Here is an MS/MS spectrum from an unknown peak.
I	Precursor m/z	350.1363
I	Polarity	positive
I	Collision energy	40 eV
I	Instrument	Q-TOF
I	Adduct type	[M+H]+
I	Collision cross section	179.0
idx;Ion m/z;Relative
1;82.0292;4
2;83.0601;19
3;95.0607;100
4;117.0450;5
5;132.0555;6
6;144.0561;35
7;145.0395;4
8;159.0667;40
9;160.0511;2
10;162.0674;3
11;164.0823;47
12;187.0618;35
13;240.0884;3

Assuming [M+H]+, subtracting the adduct gives 350.1363 - 1.0073 = 349.1290 Da for the neutral.
With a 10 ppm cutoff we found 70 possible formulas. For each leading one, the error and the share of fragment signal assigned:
C17H15N7O2 +0.9 ppm, 100%
C12H18F3N7S -1.8 ppm, 100%
C17H23N3OS2 +2.2 ppm, 100%
C14H16FN7O3 -2.4 ppm, 100%
C16H19N3O6 +4.7 ppm, 100%
The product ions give C17H15N7O2 and C16H19N3O6 the same support; formula: C17H15N7O2 (+0.9 ppm, RDBE 14).
Proposed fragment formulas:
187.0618 C9H7N4O+, loss of C8H9N3O
164.0823 C8H10N3O+, loss of C9H6N4O
159.0667 C8H7N4+, loss of C9H9N3O2
144.0561 C8H6N3+, loss of C9H10N4O2
95.0607 C5H7N2+, loss of C12H9N5O2
Structural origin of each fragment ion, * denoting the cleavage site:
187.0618 *C(=O)Nc1cccc(-c2nnc[nH]2)c1
164.0823 *c1cc(Cn2cc(C)cn2)on1
159.0667 *Nc1cccc(-c2nnc[nH]2)c1
144.0561 *c1cccc(-c2nnc[nH]2)c1
Identified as Cc1cnn(Cc2cc(C(=O)Nc3cccc(-c4nnc[nH]4)c3)no2)c1 (molecular formula C17H15N7O2).
